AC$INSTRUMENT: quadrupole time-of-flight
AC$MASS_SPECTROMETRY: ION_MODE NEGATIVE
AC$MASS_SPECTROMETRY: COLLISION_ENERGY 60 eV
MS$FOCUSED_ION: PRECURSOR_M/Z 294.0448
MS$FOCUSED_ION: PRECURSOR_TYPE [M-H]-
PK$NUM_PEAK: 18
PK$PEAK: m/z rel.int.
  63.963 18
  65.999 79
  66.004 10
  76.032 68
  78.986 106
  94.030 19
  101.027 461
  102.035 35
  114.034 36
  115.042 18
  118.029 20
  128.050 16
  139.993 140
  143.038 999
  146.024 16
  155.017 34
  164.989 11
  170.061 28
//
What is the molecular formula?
C13H13NO5S
Annotated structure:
CS(=O)(=O)c1ccc(-c2cnc(CCC(=O)O)o2)cc1
